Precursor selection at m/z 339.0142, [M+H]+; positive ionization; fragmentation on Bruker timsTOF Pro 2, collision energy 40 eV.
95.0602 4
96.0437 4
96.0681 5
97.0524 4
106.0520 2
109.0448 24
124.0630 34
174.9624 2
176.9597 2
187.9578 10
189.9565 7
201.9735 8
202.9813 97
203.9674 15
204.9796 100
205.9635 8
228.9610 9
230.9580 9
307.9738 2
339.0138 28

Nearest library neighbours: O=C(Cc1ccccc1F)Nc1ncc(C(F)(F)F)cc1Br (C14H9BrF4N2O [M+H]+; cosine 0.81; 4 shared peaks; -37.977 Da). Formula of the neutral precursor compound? C14H12BrFN2O2. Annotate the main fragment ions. 202.9813 C6H8BrN2O+; 124.0630 C6H8N2O+; 109.0448 C7H6F+. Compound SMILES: Cn1cc(NC(=O)Cc2ccccc2F)cc(Br)c1=O.
